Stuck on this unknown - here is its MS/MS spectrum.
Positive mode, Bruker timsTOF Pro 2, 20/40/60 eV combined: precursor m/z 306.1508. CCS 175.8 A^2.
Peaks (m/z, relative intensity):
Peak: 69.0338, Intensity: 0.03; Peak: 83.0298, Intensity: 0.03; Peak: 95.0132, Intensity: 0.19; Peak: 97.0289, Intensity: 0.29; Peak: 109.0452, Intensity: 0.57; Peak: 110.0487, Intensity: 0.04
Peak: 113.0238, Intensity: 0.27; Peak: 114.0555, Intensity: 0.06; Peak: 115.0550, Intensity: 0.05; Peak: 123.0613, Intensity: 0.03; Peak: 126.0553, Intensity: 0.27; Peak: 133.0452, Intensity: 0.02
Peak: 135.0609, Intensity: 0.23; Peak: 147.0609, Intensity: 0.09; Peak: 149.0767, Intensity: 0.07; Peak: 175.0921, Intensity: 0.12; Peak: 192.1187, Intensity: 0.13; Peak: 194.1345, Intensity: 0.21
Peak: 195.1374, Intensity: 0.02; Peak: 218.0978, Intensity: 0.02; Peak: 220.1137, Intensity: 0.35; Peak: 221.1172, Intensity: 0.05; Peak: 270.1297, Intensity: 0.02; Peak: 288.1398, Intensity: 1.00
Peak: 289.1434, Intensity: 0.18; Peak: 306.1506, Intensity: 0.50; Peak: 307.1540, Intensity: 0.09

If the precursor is [M+H]+, then M = 306.1508 - 1.0073 = 305.1435 Da.
Candidate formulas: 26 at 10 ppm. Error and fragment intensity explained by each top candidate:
C17H20FNO3 +2.6 ppm, 92%
C12H21ClFN5O +5.4 ppm, 57%
C11H21FN5O2P +6.0 ppm, 85%
C10H17F2N7O2 +7.7 ppm, 84%
C12H23N3O4S +8.5 ppm, 64%
The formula C17H20FNO3 best accounts for the observed fragments, at +2.6 ppm and RDBE 8.
Product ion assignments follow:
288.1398 C17H19FNO2+, loss of water (H2O)
220.1137 C13H15FNO+, loss of C4H6O2
126.0553 C6H8NO2+, loss of C11H13FO
109.0452 C7H6F+, loss of C10H15NO3; fluorobenzyl
97.0289 C5H5O2+, loss of C12H16FNO
The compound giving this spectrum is 1-{4-[(3-fluorophenyl)methyl]piperidine-1-carbonyl}cyclopropane-1-carboxylic acid, C17H20FNO3, SMILES O=C(O)C1(C(=O)N2CCC(Cc3cccc(F)c3)CC2)CC1.
